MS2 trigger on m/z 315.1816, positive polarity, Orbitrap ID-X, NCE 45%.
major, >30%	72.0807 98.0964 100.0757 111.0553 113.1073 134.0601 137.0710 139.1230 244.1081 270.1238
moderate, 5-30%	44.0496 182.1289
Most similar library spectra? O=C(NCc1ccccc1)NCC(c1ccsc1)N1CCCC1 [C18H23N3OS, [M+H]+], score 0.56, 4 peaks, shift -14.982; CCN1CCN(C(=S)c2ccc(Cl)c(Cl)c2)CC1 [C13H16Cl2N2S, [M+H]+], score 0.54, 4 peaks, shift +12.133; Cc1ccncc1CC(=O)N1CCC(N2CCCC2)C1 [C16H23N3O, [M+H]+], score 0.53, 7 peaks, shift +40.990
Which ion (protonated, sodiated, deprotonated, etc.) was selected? [M+H]+
Monoisotopic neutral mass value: 314.1743
Possible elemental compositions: C17H22N4O2 (+0.2 ppm), C13H27FO7 (+0.8 ppm), C12H23ClN8 (+2.9 ppm), C16H26O6 (+4.4 ppm); 14 CHNOPSFCl formulas within 5 ppm
Identify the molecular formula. C17H22N4O2
Interpreted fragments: 270.1238 C15H16N3O2+; 244.1081 C13H14N3O2+; 113.1073 C6H13N2+; 98.0964 C6H12N+; 72.0807 C4H10N+
Please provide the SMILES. CCN1CCN(c2cc(=O)n(-c3cccc(C)c3)c(=O)[nH]2)CC1
